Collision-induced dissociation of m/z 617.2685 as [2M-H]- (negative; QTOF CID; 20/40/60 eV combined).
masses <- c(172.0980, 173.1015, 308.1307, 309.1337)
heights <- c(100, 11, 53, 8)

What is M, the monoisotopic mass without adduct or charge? 309.1376
Assign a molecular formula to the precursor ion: C32H39F2N2O8-
Interpreted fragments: 308.1307 C16H19FNO4-; 172.0980 C8H14NO3-
What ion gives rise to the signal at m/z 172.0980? C8H14NO3-
What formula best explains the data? C16H20FNO4
Double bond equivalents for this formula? 7
Anyone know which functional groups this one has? carboxylic acid, amide, benzene ring, aryl fluoride
What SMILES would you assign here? O=C(O)CCN(C(=O)Cc1ccc(F)cc1)C1CCOCC1
Best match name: 3-[2-(4-fluorophenyl)-N-(oxan-4-yl)acetamido]propanoic acid
